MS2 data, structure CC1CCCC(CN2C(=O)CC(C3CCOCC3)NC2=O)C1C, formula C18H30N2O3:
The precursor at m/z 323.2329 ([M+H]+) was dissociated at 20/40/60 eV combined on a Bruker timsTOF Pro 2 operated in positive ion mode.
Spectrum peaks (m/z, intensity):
Big peaks (30-100%): 114.0918 [C6H12NO+],323.2344 [C18H31N2O3+] | Mid-size peaks (5-30%): 97.0654 [C6H9O+],199.1082 [C9H15N2O3+] | Small peaks (0-5%): 67.0549 [C5H7+],69.0706 [C5H9+],77.0393 [C6H5+],79.0549 [C6H7+],83.0863 [C6H11+],91.0549 [C7H7+],93.0706 [C7H9+],139.0760 [C8H11O2+],142.1597 [C9H20N+],250.2173 [C16H28NO+],262.2172 [C17H28NO+],280.2283 [C17H30NO2+]
Collision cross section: 181.9
